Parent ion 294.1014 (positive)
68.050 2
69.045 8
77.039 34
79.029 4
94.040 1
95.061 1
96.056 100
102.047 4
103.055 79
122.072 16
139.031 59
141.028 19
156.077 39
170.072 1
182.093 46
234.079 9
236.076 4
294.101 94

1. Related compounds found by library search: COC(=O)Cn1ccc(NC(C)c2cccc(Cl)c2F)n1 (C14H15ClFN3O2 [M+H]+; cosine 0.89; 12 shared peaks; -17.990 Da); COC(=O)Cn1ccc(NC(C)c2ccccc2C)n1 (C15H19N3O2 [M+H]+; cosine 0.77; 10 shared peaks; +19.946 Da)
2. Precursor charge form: [M+H]+
3. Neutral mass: 293.0931
4. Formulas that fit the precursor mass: C12H12F5N3 (-3.5 ppm), C14H16ClN3O2 (+3.5 ppm), C9H16ClF4N3O (+7.9 ppm); 37 CHNOPSFCl formulas within 10 ppm
5. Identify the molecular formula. C14H16ClN3O2
6. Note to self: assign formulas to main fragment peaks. 234.079 C12H13ClN3+, 182.093 C8H12N3O2+, 156.077 C6H10N3O2+, 139.031 C8H8Cl+, 122.072 C6H8N3+, 103.055 C8H7+, 96.056 C4H6N3+, 77.039 C6H5+
7. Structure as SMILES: COC(=O)Cn1ccc(NC(C)c2ccccc2Cl)n1
8. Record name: methyl 2-(3-{[1-(2-chlorophenyl)ethyl]amino}-1H-pyrazol-1-yl)acetate
9. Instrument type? Bruker timsTOF Pro 2
10. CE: 20/40/60 eV combined
11. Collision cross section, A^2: 161.2
